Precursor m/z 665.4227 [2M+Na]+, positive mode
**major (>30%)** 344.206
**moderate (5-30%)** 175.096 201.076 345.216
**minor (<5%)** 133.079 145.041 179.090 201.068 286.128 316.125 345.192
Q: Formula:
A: C16H27N5O2
Q: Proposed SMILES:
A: COCCC1(CNC(=O)NCCc2nnc3n2CCC3)CCC1
Q: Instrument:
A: Bruker timsTOF Pro 2
Q: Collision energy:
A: 60 eV
Q: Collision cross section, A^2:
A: 255.2
